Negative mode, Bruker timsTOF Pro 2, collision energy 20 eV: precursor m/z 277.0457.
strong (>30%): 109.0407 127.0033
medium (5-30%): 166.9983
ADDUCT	[M-H]-
FORMULA	C13H11FN2O2S
SMILES	O=C(CSc1ccc(F)cc1)Nc1ncccc1O
